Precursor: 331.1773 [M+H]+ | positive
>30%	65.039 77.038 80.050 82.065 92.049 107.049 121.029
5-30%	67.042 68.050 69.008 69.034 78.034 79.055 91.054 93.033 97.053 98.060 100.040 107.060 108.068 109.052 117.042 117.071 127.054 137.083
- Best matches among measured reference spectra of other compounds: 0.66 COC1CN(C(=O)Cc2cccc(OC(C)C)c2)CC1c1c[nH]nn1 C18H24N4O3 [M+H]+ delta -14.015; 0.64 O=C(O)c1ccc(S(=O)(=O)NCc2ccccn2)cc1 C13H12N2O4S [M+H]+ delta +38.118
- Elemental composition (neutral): C17H22N4O3
- Best-matching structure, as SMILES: COC1CN(C(=O)CCCOc2ccccc2)CC1c1c[nH]nn1
- Instrument: Bruker timsTOF Pro 2
- Energy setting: 60 eV
- Collision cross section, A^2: 181.9
